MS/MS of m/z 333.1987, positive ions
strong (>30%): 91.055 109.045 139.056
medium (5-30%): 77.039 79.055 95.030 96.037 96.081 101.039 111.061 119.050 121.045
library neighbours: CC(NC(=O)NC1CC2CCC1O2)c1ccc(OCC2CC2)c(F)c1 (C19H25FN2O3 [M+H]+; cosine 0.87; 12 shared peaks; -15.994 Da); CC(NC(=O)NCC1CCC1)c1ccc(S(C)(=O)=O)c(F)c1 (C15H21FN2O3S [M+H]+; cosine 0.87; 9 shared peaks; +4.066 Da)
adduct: [M+H]+
candidate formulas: C16H26F2N2O3 (+0.8 ppm), C20H29O2P (+2.7 ppm), C11H27ClF2N6O (+3.4 ppm); 28 CHNOPSFCl formulas within 10 ppm
formula: C16H26F2N2O3
fragments: 139.056 C8H8FO+; 111.061 C7H8F+; 109.045 C7H6F+; 96.081 C6H10N+; 91.055 C7H7+
smiles: C1(O)(C(F)(F)C(=O)N2CCCC(CC(N)=O)CC2)CCCCC1
instrument: Bruker timsTOF Pro 2
collision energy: 60 eV
ccs: 172.0
